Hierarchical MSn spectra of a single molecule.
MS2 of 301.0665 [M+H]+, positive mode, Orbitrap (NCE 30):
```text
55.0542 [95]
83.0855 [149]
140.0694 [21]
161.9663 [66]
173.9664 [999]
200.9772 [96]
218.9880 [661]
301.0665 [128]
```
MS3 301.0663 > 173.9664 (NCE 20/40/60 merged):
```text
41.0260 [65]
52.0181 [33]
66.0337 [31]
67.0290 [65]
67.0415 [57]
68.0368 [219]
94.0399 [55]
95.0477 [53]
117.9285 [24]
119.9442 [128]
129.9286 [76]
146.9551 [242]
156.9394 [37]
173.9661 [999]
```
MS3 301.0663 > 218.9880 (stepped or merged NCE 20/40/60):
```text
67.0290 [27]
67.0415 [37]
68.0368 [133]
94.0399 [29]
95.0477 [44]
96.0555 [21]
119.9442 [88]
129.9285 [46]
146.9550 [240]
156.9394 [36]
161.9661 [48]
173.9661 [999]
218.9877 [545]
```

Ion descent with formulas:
C11H18BrN4O+ -(C7H13NO)-> C4H5BrN3+
C11H18BrN4O+ -(C6H10)-> C5H8BrN4O+
Formula	C11H17BrN4O
Smiles	Nc1nn(CC(=O)NC2CCCCC2)cc1Br
